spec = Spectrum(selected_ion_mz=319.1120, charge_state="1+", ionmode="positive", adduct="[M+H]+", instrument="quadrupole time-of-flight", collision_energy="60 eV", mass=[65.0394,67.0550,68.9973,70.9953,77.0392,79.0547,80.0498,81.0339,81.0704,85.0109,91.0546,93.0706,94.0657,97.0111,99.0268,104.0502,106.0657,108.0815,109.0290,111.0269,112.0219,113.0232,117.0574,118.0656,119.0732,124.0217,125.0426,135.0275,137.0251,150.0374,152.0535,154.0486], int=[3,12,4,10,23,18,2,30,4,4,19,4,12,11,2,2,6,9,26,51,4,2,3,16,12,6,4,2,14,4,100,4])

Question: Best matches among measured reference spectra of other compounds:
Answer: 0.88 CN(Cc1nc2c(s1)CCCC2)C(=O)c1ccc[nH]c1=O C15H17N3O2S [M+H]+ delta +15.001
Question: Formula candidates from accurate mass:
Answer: C13H25ClF2S2 (-2.2 ppm), C16H18N2O3S (+2.9 ppm), C11H18F4N2O2S (+7.0 ppm); 66 CHNOPSFCl formulas within 10 ppm
Question: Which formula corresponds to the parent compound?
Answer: C16H18N2O3S
Question: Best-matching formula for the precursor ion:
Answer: C16H19N2O3S+
Question: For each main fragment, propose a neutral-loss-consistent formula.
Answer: 152.0535 C8H10NS+; 109.0290 C6H5O2+; 81.0339 C5H5O+
Question: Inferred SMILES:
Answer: CN(Cc1nc2c(s1)CCCC2)C(=O)c1cc(O)cc(O)c1
